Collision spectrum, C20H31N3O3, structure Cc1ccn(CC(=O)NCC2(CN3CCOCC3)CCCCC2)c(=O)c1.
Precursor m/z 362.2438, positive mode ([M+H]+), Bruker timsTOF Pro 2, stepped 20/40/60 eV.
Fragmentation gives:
(92.050, 72) | (94.066, 363) | (100.076, 24) | (122.061, 526) | (150.056, 939) | (196.170, 49) | (213.197, 45) | (275.176, 25) | (362.245, 999)
